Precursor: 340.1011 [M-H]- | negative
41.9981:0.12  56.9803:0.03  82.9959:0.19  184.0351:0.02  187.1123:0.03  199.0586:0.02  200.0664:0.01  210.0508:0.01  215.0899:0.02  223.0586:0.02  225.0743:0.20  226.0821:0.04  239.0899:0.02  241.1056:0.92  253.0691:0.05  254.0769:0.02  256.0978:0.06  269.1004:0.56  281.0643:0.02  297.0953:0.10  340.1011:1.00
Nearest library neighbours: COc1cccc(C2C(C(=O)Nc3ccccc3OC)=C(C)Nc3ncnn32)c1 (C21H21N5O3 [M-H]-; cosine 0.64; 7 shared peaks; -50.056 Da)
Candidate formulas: C19H19NO3S (-0.6 ppm), C8H19ClF3N5O4 (+1.8 ppm), C12H25ClN3O2PS (-2.9 ppm), C14H14F3N5O2 (-4.6 ppm); 33 CHNOPSFCl formulas within 5 ppm
Identify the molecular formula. C19H19NO3S
Which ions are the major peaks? 297.0953 C18H17O2S-; 269.1004 C17H17OS-; 256.0978 C15H14NO3-; 253.0691 C16H13OS-; 241.1056 C16H17S-; 187.1123 C13H15O-; 82.9959 C4H3S-; 41.9981 CNO-
Peaks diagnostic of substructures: 41.9981 = cyanate
Groups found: lactam; ketone; benzene ring; thiophene
Proposed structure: CC(C)(C)c1ccc(C2NC(=O)C(O)=C2C(=O)c2cccs2)cc1
Instrument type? Orbitrap ID-X, MSn scans merged into one pseudo-MS2
Energy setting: merged NCE 20/40/45/60
